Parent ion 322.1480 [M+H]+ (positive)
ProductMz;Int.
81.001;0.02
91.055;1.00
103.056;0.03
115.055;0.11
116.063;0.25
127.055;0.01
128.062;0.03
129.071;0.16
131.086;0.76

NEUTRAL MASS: 321.1399
FORMULA: C17H23NO3S
PRECURSOR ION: C17H24NO3S+
DIAGNOSTIC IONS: 91.055 = benzyl/tropylium
SMILES: CC1CC(NC(=O)CC2(CS(C)(=O)=O)CC2)c2ccccc21
INSTRUMENT: Bruker timsTOF Pro 2
COLLISION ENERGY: 60 eV
CCS: 176.4
